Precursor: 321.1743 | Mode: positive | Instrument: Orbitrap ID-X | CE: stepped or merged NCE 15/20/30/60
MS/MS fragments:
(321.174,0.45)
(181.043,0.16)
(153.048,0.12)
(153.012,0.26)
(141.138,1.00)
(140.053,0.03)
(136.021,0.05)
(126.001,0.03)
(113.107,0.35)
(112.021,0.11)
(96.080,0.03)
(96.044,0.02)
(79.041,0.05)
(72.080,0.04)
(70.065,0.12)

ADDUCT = [M+H]+
FORMULA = C16H24N4OS
SMILES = Cc1nsc(NC2CC2)c1C(=O)N1CCC(N2CCCC2)C1
